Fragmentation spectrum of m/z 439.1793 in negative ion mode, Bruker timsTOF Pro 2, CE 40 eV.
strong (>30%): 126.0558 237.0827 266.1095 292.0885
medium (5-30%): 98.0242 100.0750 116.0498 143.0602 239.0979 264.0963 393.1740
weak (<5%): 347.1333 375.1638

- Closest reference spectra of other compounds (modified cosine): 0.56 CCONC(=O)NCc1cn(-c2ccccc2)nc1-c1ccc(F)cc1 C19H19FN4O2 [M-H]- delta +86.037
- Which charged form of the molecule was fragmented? [M+HCOO]-
- Which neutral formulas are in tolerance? C22H23FN4O2 (+1.5 ppm), C12H29F2N4O6P (+4.6 ppm), C14H30ClF3N4OS (+7.6 ppm); 100 CHNOPSFCl formulas within 10 ppm
- Composition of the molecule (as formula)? C22H23FN4O2
- Annotated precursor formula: C23H24FN4O4-
- Peak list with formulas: 266.1095 C16H13FN3-, 237.0827 C15H10FN2-, 126.0558 C6H8NO2-
- Best-matching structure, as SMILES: O=C(NCc1cn(-c2ccccc2)nc1-c1ccc(F)cc1)NC1(CO)CCC1
